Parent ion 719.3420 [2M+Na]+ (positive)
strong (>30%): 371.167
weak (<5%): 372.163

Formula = C15H23F3N4O2
Precursor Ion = C30H46F6N8NaO4+
Instrument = Bruker timsTOF Pro 2
Collision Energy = 20 eV
Ccs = 269.5
